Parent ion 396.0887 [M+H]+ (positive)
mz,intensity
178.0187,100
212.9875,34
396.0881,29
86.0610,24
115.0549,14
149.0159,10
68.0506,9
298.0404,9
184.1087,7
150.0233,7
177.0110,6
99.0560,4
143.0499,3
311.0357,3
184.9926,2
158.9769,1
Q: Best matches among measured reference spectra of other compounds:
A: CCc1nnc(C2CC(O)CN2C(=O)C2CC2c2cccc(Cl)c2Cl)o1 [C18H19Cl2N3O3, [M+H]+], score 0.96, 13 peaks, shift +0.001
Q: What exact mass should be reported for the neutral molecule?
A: 395.0803
Q: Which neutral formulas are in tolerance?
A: C18H19Cl2N3O3 (+2.7 ppm), C15H15FN5O5P (+4.9 ppm), C14H17N7O3S2 (-5.1 ppm), C15H23Cl2N3O3S (-5.8 ppm); 176 CHNOPSFCl formulas within 10 ppm
Q: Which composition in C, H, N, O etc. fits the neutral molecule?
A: C18H19Cl2N3O3
Q: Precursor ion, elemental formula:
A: C18H20Cl2N3O3+
Q: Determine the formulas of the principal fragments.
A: 298.0404 C14H14Cl2NO2+; 212.9875 C10H7Cl2O+; 184.1087 C8H14N3O2+; 150.0233 C9H7Cl+; 149.0159 C9H6Cl+; 115.0549 C9H7+; 86.0610 C4H8NO+; 68.0506 C4H6N+
Q: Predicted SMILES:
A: CCc1nnc(C2CC(O)CN2C(=O)C2CC2c2ccc(Cl)cc2Cl)o1
Q: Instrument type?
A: Bruker timsTOF Pro 2
Q: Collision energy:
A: 20/40/60 eV combined
Q: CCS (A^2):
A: 193.1
